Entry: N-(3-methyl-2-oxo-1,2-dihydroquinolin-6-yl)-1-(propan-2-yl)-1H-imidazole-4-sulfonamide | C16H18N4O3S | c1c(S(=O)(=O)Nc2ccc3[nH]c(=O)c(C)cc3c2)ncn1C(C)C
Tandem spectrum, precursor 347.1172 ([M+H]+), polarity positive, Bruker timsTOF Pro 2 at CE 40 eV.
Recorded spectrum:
174.080 100
173.072 5
157.043 4
147.068 5
146.083 2
145.076 3
